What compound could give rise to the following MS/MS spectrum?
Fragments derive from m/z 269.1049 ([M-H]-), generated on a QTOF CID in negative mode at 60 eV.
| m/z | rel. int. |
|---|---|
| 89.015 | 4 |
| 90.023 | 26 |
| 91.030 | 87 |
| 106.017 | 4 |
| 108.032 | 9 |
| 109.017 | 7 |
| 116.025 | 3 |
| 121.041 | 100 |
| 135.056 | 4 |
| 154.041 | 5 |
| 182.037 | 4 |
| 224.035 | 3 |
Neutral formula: C14H14N4O2. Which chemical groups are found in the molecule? amide, methoxy, nitrile, pyridine. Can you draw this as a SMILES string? CCN(C(=O)c1cc(C#N)c[nH]1)c1ccc(OC)nc1.
